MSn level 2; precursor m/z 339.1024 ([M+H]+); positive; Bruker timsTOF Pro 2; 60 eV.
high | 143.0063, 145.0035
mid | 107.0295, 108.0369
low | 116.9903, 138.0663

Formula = C15H16ClFN4O2
Smiles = CN(Cc1ccc(F)c(Cl)c1)C(=O)C1CCc2n[nH]c(=O)n2C1
